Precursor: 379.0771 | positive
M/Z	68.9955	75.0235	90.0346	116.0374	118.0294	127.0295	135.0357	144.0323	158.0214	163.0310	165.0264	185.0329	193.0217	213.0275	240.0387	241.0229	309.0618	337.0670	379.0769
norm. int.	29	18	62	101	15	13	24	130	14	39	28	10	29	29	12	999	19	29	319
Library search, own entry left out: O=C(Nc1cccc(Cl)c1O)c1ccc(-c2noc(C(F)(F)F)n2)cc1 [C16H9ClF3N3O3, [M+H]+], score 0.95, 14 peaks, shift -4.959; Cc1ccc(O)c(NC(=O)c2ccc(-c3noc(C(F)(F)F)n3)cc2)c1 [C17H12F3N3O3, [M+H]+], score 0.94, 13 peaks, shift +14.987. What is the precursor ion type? [M+H]+. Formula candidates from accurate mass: C12H19ClN6O2S2 (-0.3 ppm), C17H13ClF2N4O2 (+0.8 ppm), C15H9F3N6O3 (+2.6 ppm), C28H10O2 (+4.6 ppm), C13H18N2O9S (-9.2 ppm); 176 CHNOPSFCl formulas within 10 ppm. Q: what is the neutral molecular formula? C15H9F3N6O3. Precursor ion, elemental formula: C15H10F3N6O3+. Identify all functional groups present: benzene ring; trifluoromethyl. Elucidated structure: c1(Cc2noc(-c3ccc(-c4noc(C(F)(F)F)n4)cc3)n2)noc(C)n1. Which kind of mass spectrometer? Bruker timsTOF Pro 2. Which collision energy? stepped 20/40/60 eV. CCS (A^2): 186.5.
